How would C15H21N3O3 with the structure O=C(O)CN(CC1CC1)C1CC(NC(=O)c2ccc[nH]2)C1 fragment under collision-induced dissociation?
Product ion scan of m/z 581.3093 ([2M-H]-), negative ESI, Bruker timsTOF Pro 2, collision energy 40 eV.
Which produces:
109.041 : 4% (C5H5N2O-); 128.071 : 9% (C6H10NO2-); 154.088 : 3% (C8H12NO2-); 180.104 : 2% (C10H14NO2-); 246.162 : 3% (C14H20N3O-); 290.152 : 100% (C15H20N3O3-)
